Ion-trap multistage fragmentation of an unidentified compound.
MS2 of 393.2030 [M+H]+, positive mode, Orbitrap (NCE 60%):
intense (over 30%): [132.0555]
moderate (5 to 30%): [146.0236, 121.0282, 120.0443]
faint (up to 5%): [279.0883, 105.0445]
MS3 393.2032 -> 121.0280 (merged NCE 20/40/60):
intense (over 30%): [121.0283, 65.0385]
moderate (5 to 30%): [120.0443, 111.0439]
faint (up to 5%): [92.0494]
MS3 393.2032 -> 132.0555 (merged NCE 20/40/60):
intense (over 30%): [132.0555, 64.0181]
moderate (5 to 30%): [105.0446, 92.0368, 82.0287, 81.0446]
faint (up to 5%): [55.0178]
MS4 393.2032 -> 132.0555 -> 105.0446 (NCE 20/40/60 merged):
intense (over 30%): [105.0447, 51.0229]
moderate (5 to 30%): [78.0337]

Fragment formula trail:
C21H25N6O2+ -(C14H19N3O2)-> C7H6N3+ -(CHN)-> C6H5N2+
- From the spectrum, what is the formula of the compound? C21H24N6O2
- What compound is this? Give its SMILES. CCN1CCN(C(=O)c2ccc(NC(=O)c3nc(C)nc4[nH]ccc34)cc2)CC1
